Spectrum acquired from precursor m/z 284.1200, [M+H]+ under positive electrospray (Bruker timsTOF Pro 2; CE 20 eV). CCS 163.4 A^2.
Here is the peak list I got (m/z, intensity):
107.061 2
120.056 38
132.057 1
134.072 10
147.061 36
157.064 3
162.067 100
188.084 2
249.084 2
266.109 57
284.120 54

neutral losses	H2O (water) to 266.109
formula	C16H14FN3O
smiles	N#Cc1cccnc1N1CC(O)CC1c1cccc(F)c1
name	2-[2-(3-fluorophenyl)-4-hydroxypyrrolidin-1-yl]pyridine-3-carbonitrile
